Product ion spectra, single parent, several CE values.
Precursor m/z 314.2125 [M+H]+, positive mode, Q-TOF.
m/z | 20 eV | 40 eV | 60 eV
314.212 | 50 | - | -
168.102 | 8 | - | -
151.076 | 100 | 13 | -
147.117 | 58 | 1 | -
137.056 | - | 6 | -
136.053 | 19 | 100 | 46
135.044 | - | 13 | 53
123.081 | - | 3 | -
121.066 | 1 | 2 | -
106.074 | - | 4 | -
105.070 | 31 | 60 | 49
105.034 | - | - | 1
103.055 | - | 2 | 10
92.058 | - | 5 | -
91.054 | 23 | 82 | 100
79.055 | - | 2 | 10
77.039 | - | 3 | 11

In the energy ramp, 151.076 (C9H11O2+) starts as the base peak and 91.054 (C7H7+) ends as it.
Identify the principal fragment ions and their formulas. 151.076 C9H11O2+; 147.117 C11H15+; 136.053 C8H8O2+; 135.044 C8H7O2+; 105.070 C8H9+; 103.055 C8H7+; 91.054 C7H7+; 77.039 C6H5+. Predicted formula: C20H27NO2. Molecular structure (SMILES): COc1cccc(CNC(c2ccccc2)C(C)(C)C)c1OC.
